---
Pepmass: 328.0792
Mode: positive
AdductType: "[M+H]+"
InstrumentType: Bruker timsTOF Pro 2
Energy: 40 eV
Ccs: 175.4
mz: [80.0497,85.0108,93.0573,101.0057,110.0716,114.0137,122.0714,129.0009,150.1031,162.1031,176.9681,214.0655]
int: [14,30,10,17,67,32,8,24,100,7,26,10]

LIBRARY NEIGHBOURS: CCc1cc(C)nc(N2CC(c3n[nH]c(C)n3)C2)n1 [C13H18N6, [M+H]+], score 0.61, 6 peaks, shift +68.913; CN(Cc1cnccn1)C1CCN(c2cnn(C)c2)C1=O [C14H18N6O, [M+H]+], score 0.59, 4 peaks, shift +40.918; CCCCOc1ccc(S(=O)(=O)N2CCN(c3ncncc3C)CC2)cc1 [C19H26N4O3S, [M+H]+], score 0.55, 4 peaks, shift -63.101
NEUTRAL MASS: 327.0711
CANDIDATE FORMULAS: C11H11F2N7OS (+1.6 ppm), C13H17N3O3S2 (+2.4 ppm), C9H18Cl2F3N3O2 (-2.7 ppm), C9H17ClF3NO6 (+7.0 ppm), C13H11F6NO2 (+7.7 ppm); 74 CHNOPSFCl formulas within 10 ppm
FORMULA: C13H17N3O3S2
FRAGMENTS: 176.9681 C5H5O3S2+; 150.1031 C8H12N3+; 114.0137 C3H4N3S+; 110.0716 C5H8N3+; 85.0108 C4H5S+
SMILES: COc1ccsc1S(=O)(=O)Nc1cc(C2CCCC2)[nH]n1
